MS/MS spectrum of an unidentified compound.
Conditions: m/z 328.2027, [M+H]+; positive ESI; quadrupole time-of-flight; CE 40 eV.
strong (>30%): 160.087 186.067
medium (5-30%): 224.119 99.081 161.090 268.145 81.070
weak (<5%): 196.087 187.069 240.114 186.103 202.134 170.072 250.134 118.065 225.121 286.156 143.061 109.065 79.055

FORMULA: C19H25N3O2
SMILES: CC1OCCCC1C(=O)Nc1cc(-c2ccccc2)nn1C(C)C
NAME: 2-methyl-N-[3-phenyl-1-(propan-2-yl)-1H-pyrazol-5-yl]oxane-3-carboxamide
